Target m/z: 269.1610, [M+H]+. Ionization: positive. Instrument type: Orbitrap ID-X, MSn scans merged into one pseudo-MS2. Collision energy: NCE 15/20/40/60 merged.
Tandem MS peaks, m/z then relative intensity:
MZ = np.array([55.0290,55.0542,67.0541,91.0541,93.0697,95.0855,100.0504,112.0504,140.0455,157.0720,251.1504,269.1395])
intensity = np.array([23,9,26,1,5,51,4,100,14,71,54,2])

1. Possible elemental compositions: C12H20N4O3 (+0.7 ppm), C9H21FN4O4 (-3.6 ppm), C7H21ClN8O (+3.9 ppm); 4 CHNOPSFCl formulas within 5 ppm
2. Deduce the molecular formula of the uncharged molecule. C12H20N4O3
3. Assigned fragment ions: 251.1504 C12H19N4O2+, 157.0720 C5H9N4O2+, 112.0504 C4H6N3O+, 95.0855 C7H11+, 67.0541 C5H7+
4. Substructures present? amide; alcohol
5. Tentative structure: Cn1cnn(CC(=O)NCC2(O)CCCCC2)c1=O
